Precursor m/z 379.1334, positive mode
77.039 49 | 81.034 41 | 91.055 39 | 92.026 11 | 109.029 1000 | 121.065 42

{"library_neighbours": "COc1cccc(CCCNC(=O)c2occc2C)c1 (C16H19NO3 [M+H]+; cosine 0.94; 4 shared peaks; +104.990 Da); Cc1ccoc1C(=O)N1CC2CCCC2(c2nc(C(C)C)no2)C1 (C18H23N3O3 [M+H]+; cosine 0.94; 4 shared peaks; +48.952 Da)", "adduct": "[M+H]+", "formula": "C18H22N2O5S", "fragments": "121.065 C8H9O+; 109.029 C6H5O2+; 77.039 C6H5+", "diagnostic_ions": "77.039 = phenyl", "smiles": "CCOc1ccc(S(=O)(=O)N2CCN(C(=O)c3occc3C)CC2)cc1", "instrument": "Bruker timsTOF Pro 2", "collision_energy": "60 eV", "ccs": "187.7"}
